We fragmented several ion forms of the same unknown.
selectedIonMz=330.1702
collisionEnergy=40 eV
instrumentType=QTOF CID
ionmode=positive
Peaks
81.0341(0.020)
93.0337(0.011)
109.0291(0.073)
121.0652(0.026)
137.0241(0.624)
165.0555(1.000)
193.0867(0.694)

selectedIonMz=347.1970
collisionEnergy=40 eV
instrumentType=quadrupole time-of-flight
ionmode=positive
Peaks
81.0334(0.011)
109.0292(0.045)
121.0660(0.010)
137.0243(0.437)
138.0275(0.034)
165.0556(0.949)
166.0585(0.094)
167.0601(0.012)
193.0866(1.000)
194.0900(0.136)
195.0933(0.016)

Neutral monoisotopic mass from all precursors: 346.1895 from 330.1702 as [M+H-NH3]+; 346.1897 from 347.1970 as [M+H]+.
Q: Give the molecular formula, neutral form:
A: C19H26N2O4
Q: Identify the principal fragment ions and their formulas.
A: from the [M+H]+ precursor, 193.0866 C11H13O3+; 165.0556 C9H9O3+
Q: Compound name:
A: 3-(3,4-diethoxybenzamido)bicyclo[2.2.1]heptane-2-carboxamide
Q: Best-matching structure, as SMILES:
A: c1c(C(=O)NC2C3CCC(C3)C2C(N)=O)ccc(OCC)c1OCC
